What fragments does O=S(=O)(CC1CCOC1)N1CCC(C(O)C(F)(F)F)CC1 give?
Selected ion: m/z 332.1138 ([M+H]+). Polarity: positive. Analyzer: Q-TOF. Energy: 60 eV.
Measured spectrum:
67.0541 (26), 70.0646 (8), 83.0492 (88), 85.0449 (15), 95.0288 (18), 109.0453 (18), 115.0354 (88), 135.0421 (13), 164.0706 (8), 182.0786 (13), 184.0955 (14), 196.0954 (100)
